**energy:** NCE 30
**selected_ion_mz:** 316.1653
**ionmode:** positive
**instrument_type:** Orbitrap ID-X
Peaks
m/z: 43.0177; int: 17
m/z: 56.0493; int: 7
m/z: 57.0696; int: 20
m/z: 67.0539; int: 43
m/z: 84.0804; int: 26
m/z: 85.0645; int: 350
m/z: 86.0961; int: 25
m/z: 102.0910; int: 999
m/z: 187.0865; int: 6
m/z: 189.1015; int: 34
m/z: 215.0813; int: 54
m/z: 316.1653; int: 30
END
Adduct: [M+H]+
Neutral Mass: 315.1583
Formula: C17H21N3O3
Fragments: 215.0813 C12H11N2O2+, 102.0910 C5H12NO+, 85.0645 C5H9O+
Rdbe: 9
Smiles: O=C(NCC1CCCO1)Nc1cc2c3c(c1)CCN3C(=O)CC2
